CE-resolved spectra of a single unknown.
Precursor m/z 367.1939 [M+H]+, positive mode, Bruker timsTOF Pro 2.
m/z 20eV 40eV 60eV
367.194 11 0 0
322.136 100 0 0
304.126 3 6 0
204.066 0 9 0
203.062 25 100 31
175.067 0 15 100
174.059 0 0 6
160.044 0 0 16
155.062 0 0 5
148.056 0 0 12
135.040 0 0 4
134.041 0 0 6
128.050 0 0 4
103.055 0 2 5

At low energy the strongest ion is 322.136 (C19H17FN3O+), but at high energy 175.067 (C10H8FN2+) outgrows it.
Fragments	322.136 C19H17FN3O+, 203.062 C11H8FN2O+, 175.067 C10H8FN2+, 160.044 C9H5FN2+
Formula	C21H23FN4O
Name	N-[2-(dimethylamino)-2-phenylethyl]-7-fluoro-2,3-dimethylquinoxaline-5-carboxamide
Smiles	Cc1nc2cc(F)cc(C(=O)NCC(c3ccccc3)N(C)C)c2nc1C
